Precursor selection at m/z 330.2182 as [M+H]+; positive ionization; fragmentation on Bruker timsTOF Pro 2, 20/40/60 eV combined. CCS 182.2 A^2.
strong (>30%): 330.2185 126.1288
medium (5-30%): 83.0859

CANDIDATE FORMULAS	C16H28FN3O3 (-1.7 ppm), C19H27N3O2 (+1.8 ppm), C17H32NO3P (-3.2 ppm), C18H32ClNO2 (-3.7 ppm); 20 CHNOPSFCl formulas within 10 ppm
FORMULA	C19H27N3O2
SMILES	CC1CC(C)CN(CC(=O)Nc2cccc(N3CCCC3=O)c2)C1
